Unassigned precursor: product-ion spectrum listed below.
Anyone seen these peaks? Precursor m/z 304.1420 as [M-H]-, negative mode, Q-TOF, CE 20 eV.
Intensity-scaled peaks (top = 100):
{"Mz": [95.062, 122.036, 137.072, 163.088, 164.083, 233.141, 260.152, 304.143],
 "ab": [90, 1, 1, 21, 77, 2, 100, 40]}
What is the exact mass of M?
305.1488
Precursor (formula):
C14H18N5O3-
Fragment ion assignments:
260.152 C13H18N5O-; 164.083 C8H10N3O-; 163.088 C9H11N2O-; 95.062 C5H7N2-
State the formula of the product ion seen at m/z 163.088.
C9H11N2O-
In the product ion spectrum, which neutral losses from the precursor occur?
CO2 (carbon dioxide) to 260.152
Identify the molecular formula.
C14H19N5O3
Anyone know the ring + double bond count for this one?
8
What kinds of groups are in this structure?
carboxylic acid, amide, pyrazole
Structure, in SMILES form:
Cc1cc(C)n(C(C)CC(=O)Nc2cnn(CC(=O)O)c2)n1
